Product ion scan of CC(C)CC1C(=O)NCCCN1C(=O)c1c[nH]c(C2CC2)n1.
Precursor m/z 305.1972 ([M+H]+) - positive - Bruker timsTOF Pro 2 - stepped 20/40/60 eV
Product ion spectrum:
peaks = [(80.0494,0.06),(88.0392,0.05),(107.0243,0.04),(107.0608,0.10),(126.1284,0.15),(134.0719,0.13),(135.0558,1.00),(164.0825,0.13),(172.1338,0.04),(178.0982,0.09),(191.1290,0.03),(192.1135,0.43),(261.2071,0.03),(277.2029,0.42),(305.1978,0.93)]
